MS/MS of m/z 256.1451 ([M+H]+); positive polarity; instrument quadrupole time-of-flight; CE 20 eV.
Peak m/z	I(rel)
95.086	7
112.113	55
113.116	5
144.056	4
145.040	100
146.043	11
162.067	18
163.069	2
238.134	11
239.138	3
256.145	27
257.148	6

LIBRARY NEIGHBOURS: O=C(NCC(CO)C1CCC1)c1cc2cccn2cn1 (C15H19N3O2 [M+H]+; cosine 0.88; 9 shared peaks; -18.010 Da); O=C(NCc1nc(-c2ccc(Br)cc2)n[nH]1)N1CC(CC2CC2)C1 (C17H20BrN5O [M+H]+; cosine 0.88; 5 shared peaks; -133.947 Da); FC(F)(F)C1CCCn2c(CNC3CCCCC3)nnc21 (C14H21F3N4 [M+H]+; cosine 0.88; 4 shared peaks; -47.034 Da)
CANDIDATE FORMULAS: C15H17N3O (+2.6 ppm), C13H22NO2P (-3.9 ppm), C14H22ClNO (-4.6 ppm), C9H19F2N3O3 (-6.4 ppm), C10H17F4N3 (+7.7 ppm); 11 CHNOPSFCl formulas within 10 ppm
FORMULA: C15H17N3O
FRAGMENTS: 238.134 C15H16N3+, 162.067 C8H8N3O+, 145.040 C8H5N2O+, 112.113 C7H14N+, 95.086 C7H11+
SMILES: O=C(NCC1(C2CC2)CC1)c1c[nH]c2cccnc12
NAME: N-({[1,1'-bi(cyclopropane)]-1-yl}methyl)-1H-pyrrolo[3,2-b]pyridine-3-carboxamide
